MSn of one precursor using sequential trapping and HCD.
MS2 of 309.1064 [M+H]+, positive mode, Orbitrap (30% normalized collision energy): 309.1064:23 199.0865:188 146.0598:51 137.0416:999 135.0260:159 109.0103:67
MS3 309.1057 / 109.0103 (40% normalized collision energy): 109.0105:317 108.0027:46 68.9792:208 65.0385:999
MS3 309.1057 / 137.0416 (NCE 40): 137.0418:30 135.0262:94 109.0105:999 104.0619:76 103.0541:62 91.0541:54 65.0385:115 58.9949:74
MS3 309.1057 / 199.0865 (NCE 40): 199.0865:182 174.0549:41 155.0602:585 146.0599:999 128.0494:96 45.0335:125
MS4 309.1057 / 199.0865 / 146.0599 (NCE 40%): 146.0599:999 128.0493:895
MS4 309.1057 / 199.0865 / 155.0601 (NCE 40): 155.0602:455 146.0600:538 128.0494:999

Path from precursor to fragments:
C18H17N2OS+, minus C12H12N2O gives C6H5S+
C18H17N2OS+, minus C10H8N2O gives C8H9S+
C18H17N2OS+, minus C6H6S gives C12H11N2O+, minus C3H3N gives C9H8NO+
C18H17N2OS+, minus C6H6S gives C12H11N2O+, minus C2H4O gives C10H7N2+
{"formula": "C18H16N2OS", "smiles": "O=C(NCCSc1ccccc1)c1ccc2ccccc2n1"}
